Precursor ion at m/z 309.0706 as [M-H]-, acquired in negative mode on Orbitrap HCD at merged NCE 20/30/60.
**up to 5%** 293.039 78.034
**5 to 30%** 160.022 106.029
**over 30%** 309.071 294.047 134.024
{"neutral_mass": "310.0776", "formula": "C17H14N2O2S", "fragments": "294.047 C16H10N2O2S-; 160.022 C9H6NS-; 134.024 C7H4NO2-; 106.029 C6H4NO-", "neutral_losses": "CH3 (a methyl radical) to 294.047", "name": "N-(4-METHOXYPHENYL)-6-(THIOPHEN-3-YL)PYRIDINE-3-CARBOXAMIDE", "smiles": "C(=O)(Nc1ccc(OC)cc1)c1ccc(-c2ccsc2)nc1"}
